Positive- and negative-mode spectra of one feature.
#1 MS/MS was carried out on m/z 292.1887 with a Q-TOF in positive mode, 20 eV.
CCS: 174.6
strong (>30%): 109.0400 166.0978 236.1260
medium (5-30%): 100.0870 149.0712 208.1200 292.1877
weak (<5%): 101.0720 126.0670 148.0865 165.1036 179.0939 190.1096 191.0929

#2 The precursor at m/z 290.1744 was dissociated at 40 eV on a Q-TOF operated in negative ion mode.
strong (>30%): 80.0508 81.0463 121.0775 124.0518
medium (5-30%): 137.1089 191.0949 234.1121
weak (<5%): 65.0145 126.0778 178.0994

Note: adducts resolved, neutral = 291.1814 from 292.1887 as [M+H]+, 291.1817 from 290.1744 as [M-H]-.
1. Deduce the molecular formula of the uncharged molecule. C13H21N7O
2. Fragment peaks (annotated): from the [M-H]- precursor, 234.1121 C9H12N7O-, 137.1089 C8H13N2-, 124.0518 C5H6N3O-, 121.0775 C7H9N2-, 81.0463 C4H5N2-
3. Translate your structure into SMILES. Cc1cc(C(=O)NCC(C)c2nnn[nH]2)nn1C(C)(C)C
